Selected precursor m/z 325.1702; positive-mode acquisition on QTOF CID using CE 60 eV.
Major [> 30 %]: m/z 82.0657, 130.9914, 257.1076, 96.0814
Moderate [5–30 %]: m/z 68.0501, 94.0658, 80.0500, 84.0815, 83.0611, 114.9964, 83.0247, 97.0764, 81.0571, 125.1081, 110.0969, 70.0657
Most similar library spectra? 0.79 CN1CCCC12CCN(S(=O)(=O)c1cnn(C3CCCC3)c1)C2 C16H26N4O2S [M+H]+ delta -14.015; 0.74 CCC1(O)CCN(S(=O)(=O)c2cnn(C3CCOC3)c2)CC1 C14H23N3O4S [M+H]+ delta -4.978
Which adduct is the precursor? [M+H]+
Formulas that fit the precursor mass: C15H21F5N2 (+1.3 ppm), C15H24N4O2S (+2.9 ppm), C12H23ClF2N6 (-3.6 ppm), C7H20F4N8O2 (-5.0 ppm), C12H28N4O2S2 (-7.5 ppm); 32 CHNOPSFCl formulas within 10 ppm
Chemical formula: C15H24N4O2S
Annotated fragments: 257.1076 C10H17N4O2S+; 130.9914 C3H3N2O2S+; 96.0814 C6H10N+; 94.0658 C6H8N+; 84.0815 C5H10N+; 82.0657 C5H8N+; 80.0500 C5H6N+; 68.0501 C4H6N+
Functional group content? tertiary amine; sulfonamide; piperazine; pyrrolidine; pyrazole
Give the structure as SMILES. CN1CC2CCC(C1)N2S(=O)(=O)c1cnn(C2CCCC2)c1
